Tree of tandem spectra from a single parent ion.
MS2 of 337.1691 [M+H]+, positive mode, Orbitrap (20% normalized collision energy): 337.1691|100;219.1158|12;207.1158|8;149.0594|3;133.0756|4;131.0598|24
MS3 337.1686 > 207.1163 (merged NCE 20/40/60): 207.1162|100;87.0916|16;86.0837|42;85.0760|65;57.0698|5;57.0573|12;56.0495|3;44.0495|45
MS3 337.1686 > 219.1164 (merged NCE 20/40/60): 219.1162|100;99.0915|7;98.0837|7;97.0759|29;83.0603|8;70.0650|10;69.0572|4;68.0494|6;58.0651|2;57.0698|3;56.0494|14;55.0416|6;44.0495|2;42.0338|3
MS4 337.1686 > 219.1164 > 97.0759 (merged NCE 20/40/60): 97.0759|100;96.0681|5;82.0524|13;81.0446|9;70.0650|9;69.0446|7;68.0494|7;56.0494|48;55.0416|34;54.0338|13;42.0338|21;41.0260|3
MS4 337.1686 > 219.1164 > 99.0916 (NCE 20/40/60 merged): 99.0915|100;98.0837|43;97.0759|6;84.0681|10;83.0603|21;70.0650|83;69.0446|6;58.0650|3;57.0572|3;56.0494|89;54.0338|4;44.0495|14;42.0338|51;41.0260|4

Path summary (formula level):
C16H25N4O2S+ -(C8H6N2)-> C8H19N2O2S+
C16H25N4O2S+ -(C7H6N2)-> C9H19N2O2S+ -(C4H10O2S)-> C5H9N2+
C16H25N4O2S+ -(C7H6N2)-> C9H19N2O2S+ -(C4H8O2S)-> C5H11N2+
formula	C16H24N4O2S
smiles	CCCCS(=O)(=O)N1CCN(Cc2nc3ccccc3[nH]2)CC1
